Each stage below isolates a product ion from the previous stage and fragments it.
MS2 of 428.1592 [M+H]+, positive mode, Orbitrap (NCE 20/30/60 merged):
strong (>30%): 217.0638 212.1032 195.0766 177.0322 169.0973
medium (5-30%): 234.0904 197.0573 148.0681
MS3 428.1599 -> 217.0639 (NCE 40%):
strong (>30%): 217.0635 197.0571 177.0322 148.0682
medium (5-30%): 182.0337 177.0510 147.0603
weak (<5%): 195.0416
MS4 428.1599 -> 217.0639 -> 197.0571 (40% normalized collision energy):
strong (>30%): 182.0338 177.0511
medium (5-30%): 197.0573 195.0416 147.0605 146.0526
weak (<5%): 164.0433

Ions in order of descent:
C20H22F4N3O3+ -(C9H13N3O3)-> C11H9F4+ -(FH)-> C11H8F3+
1. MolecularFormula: C20H21F4N3O3
2. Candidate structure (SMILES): C1CC(c2cc(NC(=O)NCC3(c4cc(F)cc(C(F)(F)F)c4)CC3)no2)CCO1
